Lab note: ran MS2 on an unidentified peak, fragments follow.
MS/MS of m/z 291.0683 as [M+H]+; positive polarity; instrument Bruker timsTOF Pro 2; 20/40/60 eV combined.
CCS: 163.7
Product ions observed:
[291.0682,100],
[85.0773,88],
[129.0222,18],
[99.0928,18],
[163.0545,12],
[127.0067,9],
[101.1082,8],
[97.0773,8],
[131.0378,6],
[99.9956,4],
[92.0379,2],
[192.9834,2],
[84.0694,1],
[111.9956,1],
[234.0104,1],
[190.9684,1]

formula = C10H15ClN4O2S
smiles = CC1CNCCN1S(=O)(=O)c1cc(Cl)cnc1N
